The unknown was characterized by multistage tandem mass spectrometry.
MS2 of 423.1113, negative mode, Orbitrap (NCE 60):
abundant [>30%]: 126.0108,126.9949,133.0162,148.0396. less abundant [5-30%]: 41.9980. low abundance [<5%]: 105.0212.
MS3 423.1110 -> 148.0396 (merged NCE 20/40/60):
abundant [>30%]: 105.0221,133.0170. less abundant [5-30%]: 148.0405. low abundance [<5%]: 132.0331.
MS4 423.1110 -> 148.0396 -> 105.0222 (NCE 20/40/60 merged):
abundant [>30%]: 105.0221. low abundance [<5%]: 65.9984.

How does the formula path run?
C23H20ClN2O4- -(C15H14ClNO2)-> C8H6NO2- -(C2H3O)-> C6H3NO-
Identify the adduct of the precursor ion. [M-H]-. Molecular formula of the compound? C23H21ClN2O4. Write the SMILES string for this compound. O(CC(=O)NN=Cc1cccc(OC)c1OCc1ccccc1)c1ccc(Cl)cc1.
